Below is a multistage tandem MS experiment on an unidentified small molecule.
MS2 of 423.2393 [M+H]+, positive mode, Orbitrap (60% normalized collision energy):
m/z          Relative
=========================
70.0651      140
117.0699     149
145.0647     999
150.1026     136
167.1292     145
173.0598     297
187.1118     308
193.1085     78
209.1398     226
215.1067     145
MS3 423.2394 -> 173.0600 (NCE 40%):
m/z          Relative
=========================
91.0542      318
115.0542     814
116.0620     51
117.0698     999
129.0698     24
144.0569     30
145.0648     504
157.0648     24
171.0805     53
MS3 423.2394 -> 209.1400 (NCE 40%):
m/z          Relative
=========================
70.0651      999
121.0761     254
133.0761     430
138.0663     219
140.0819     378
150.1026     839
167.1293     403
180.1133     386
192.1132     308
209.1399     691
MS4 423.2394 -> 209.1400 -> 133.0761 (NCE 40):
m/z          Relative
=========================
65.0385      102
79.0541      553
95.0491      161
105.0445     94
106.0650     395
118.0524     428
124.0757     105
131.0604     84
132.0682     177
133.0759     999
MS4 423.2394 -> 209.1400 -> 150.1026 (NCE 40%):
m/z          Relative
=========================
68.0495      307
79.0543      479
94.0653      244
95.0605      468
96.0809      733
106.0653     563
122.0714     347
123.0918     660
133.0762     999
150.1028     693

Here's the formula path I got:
C24H31N4O3+ -(C13H22N4O)-> C11H9O2+
C24H31N4O3+ -(C14H14O2)-> C10H17N4O+ -(C2H8N2O)-> C8H9N2+
C24H31N4O3+ -(C14H14O2)-> C10H17N4O+ -(C2H5NO)-> C8H12N3+
- Predicted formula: C24H30N4O3
- Connectivity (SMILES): c1(CC(=O)N2CCCC(c3[nH]ncc3NC(C)=O)C2)coc2cc(C)c(C(C)C)cc12
